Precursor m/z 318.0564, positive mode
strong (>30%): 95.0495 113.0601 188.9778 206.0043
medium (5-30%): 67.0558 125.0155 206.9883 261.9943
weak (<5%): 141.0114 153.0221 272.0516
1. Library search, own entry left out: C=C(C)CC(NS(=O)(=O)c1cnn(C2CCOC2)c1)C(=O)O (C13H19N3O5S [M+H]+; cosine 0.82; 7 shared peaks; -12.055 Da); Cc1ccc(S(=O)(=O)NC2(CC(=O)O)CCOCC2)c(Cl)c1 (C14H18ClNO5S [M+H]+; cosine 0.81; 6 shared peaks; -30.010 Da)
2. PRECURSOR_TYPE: [M+H]+
3. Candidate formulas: C13H16ClNO4S (+0.8 ppm), C6H11Cl2F2N9 (+2.7 ppm), C14H12ClN5S (-3.4 ppm); 72 CHNOPSFCl formulas within 10 ppm
4. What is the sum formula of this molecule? C13H16ClNO4S
5. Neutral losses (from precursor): CH2O2 (formic acid (or H2O + CO)) to 272.0516
6. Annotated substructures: carboxylic acid; sulfonamide; benzene ring; aryl chloride
7. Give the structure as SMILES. C=C(C)CC(NS(=O)(=O)c1ccc(C)cc1Cl)C(=O)O
8. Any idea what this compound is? 2-(2-chloro-4-methylbenzenesulfonamido)-4-methylpent-4-enoic acid
9. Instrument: Bruker timsTOF Pro 2
10. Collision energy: 20 eV
11. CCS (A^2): 165.7
